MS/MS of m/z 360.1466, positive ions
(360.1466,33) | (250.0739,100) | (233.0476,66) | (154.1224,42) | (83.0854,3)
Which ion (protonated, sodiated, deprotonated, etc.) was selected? [M+H]+. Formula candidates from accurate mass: C18H22N3O3P (-1.5 ppm), C19H22ClN3O2 (-2.0 ppm), C10H24ClFN7O2P (-2.3 ppm), C14H25ClF3N3S (-4.6 ppm); 35 CHNOPSFCl formulas within 5 ppm. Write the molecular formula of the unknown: C19H22ClN3O2. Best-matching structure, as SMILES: c1(-c2ccc(=O)n(CCNC(=O)CC3CCCC3)n2)ccc(Cl)cc1. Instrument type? Orbitrap ID-X. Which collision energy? 20% (normalized).
